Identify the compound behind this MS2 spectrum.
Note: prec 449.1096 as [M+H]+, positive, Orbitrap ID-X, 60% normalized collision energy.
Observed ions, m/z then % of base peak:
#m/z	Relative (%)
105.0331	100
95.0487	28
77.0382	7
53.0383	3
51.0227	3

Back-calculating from [M+H]+, 449.1096 - 1.0073 yields a neutral mass of 448.1023 Da.
Accurate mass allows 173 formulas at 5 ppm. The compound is C23H20N4O2S2 (-1.0 ppm, 16 rings plus double bonds).
Main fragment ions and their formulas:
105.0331 C7H5O+, loss of C16H16N4OS2; benzoyl
95.0487 C6H7O+, loss of C17H14N4OS2
77.0382 C6H5+, loss of C17H16N4O2S2; phenyl
Our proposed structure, COc1ccc(-c2c(C)sc(=NC(=O)c3ccccc3)n2-c2cnc(SC)nc2)cc1, matches the formula C23H20N4O2S2.
Stereochemical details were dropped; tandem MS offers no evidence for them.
